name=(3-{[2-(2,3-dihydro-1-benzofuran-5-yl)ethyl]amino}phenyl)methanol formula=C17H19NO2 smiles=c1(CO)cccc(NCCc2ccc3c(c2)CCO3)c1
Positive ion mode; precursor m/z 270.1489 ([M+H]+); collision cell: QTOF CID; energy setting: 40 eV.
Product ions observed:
#	MZ	rel. int. %	label
1	147.0812	100	C10H11O+
2	132.0574	12	C9H8O+
3	129.0694	6	C10H9+
4	128.0626	9	C10H8+
5	127.0549	7	C10H7+
6	119.0867	22	C9H11+
7	117.0709	5	C9H9+
8	107.0499	18	C7H7O+
9	103.0552	4	C8H7+
10	91.0550	27	C7H7+
11	79.0552	3	C6H7+
Ion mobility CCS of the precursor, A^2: 167.7
